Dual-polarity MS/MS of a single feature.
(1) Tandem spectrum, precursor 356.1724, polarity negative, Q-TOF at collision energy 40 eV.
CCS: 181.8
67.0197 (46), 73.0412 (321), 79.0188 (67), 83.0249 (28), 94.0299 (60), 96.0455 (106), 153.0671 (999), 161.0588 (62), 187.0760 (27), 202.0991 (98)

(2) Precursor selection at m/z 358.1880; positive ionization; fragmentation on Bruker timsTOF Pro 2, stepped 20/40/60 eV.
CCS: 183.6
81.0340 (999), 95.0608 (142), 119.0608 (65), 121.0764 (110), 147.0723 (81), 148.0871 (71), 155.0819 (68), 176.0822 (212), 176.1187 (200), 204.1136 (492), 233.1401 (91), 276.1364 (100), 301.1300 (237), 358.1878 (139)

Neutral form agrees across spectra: 357.1797 from 356.1724 as [M-H]-, 357.1807 from 358.1880 as [M+H]+.
Q: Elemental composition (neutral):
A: C18H23N5O3
Q: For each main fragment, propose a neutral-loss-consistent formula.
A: from the [M-H]- precursor, 202.0991 C11H12N3O-; 153.0671 C7H9N2O2-; 96.0455 C5H6NO-; 79.0188 C5H3O-; 73.0412 C2H5N2O-
Q: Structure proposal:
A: Cn1nccc1C1C(NCC(=O)NCc2ccco2)CC(=O)N1C1CC1
